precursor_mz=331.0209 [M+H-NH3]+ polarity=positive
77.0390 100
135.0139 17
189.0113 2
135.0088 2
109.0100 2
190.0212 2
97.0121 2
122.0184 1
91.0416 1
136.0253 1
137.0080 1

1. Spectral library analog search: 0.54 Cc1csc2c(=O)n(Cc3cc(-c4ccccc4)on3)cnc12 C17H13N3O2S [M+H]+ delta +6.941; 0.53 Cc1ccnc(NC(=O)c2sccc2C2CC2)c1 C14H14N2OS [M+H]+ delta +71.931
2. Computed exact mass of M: 347.0398
3. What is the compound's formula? C15H13N3O3S2
4. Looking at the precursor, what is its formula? C15H11N2O3S2+
5. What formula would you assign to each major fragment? 135.0139 C7H5NS+; 77.0390 C6H5+
6. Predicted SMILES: c1ccccc1S(=O)(=O)N(CC(N)=O)c1nc2ccccc2s1
7. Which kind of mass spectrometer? Bruker timsTOF Pro 2
8. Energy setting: 60 eV
9. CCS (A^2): 165.2
